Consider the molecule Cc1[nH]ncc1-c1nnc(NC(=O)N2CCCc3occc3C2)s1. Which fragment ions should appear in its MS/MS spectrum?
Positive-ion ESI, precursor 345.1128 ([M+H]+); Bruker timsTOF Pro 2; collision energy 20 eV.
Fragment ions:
# large [over 30%]
138.092 [C8H12NO+], 208.029 [C7H6N5OS+], 345.113 [C15H17N6O2S+]
# medium [5 to 30%]
164.071 [C9H10NO2+]
# small [up to 5%]
109.065 [C7H9O+], 136.076 [C8H10NO+]
CCS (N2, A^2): 183.9
